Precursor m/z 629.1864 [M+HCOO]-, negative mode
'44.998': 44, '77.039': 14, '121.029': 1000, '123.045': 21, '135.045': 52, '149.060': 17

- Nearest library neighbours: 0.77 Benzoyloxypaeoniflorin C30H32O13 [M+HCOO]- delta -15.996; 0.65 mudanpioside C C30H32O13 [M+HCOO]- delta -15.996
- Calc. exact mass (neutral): 584.1894
- Suggest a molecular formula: C30H32O12
- Which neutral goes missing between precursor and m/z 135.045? C23H26O12
- Which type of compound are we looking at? Prenol lipids / Terpene glycosides
- Origin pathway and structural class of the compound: Terpenoids; Monoterpenoids; Pinane monoterpenoids
- Structure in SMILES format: CC12CC3(O)OC(O1)C1(COC(=O)c4ccccc4)C3CC21OC1OC(COC(=O)c2ccccc2)C(O)C(O)C1O
- Chemical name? Benzoylpaeoniflorin
- MS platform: Orbitrap ID-X
- Which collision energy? NCE 60
